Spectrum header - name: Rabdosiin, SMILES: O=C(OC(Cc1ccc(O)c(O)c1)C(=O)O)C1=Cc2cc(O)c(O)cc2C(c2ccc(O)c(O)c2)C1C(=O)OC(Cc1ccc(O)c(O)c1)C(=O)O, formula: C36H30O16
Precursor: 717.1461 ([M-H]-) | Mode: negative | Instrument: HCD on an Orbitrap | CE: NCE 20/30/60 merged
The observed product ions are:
72.992 12 C2HO3-
109.029 49 C6H5O2-
135.044 41 C8H7O2-
159.044 20 C10H7O2-
187.039 33 C11H7O3-
197.045 17 C9H9O5-
229.013 55 C12H5O5-
243.029 55 C13H7O5-
267.065 38 C16H11O4-
293.045 15 C17H9O5-
295.060 37 C17H11O5-
339.051 100 C18H11O7-
353.067 29 C19H13O7-
365.066 49 C20H13O7-
475.104 25 C26H19O9-
519.093 27 C27H19O11-
